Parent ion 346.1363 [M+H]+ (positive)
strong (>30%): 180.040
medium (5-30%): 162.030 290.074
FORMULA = C18H17F2N3O2
FRAGMENTS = 290.074 C14H10F2N3O2+; 162.030 C7H4N3O2+
NEUTRAL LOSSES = C4H8 (butene) to 290.074
SMILES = CCCCOc1c(C(=O)c2c(F)cc(C)cc2F)cnc2[nH]ncc12
NAME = 4GF4A623RF
INSTRUMENT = Orbitrap ID-X
COLLISION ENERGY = 30% (normalized)
